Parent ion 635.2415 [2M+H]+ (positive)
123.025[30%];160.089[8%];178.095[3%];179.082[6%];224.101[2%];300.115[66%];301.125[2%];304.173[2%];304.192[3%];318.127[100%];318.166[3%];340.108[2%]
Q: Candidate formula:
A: C16H16FN3O3
Q: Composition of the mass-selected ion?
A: C32H33F2N6O6+
Q: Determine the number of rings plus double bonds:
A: 10
Q: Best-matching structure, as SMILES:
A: C1CCN(C(=O)c2cccc(F)c2)C(c2[nH]ncc2C(=O)O)C1
Q: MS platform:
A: Bruker timsTOF Pro 2
Q: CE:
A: 40 eV
Q: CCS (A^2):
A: 236.9
